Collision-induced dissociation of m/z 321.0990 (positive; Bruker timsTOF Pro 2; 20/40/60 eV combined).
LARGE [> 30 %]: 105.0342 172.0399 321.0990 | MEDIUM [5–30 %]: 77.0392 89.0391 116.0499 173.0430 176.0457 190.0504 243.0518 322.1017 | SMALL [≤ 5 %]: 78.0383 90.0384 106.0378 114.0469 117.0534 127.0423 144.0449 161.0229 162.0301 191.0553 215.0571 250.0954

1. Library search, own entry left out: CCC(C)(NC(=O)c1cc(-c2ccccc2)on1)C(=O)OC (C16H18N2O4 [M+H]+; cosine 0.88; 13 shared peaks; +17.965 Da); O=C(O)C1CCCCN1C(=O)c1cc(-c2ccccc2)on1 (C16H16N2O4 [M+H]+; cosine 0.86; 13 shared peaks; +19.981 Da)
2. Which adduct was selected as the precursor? [M+H]+
3. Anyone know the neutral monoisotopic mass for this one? 320.0909
4. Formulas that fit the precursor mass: C10H17F4N2O3P (+1.3 ppm), C17H12N4O3 (+2.4 ppm), C7H19ClFN6O3P (-3.6 ppm), C17H20O2S2 (+3.9 ppm), C11H17ClN4O5 (+9.3 ppm); 72 CHNOPSFCl formulas within 10 ppm
5. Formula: C17H12N4O3
6. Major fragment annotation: 243.0518 C11H7N4O3+, 116.0499 C8H6N+, 77.0392 C6H5+
7. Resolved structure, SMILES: c1cnc(OC)c(-c2noc(-c3cc(-c4ccccc4)on3)n2)c1
